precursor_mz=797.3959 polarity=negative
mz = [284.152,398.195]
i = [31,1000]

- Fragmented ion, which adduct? [2M-H]-
- So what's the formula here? C19H25N7O3
- Assigned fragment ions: 398.195 C19H24N7O3-, 284.152 C15H18N5O-
- Substructures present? lactam; nitrile; pyrazole; pyrimidine
- Output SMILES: Cc1nn(C)c(C)c1C1C(CNc2c(C#N)c(=O)n(C)c(=O)n2C)CC(=O)N1C
- MS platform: Bruker timsTOF Pro 2
- Which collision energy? 60 eV
- CCS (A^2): 275.9
